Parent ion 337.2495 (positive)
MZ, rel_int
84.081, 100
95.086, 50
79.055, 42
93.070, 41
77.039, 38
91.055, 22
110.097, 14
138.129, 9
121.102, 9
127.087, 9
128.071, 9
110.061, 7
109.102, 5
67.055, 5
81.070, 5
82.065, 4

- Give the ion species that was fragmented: [M+H]+
- Neutral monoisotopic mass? 336.2413
- Formula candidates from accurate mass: C19H32N2O3 (+2.8 ppm), C14H33ClN6O (+5.3 ppm), C12H29FN8O2 (+7.4 ppm), C24H32O (-9.2 ppm); 15 CHNOPSFCl formulas within 10 ppm
- Neutral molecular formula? C19H32N2O3
- Fingerprint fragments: 84.081 = tetrahydropyridinium (piperidine type)
- Translate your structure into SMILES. O1CCC(NC(=O)N2CCC(OC3CCC3)CC2)CC12CCCC2
- Instrument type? Bruker timsTOF Pro 2
- Energy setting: 60 eV
- Collision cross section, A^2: 188.9
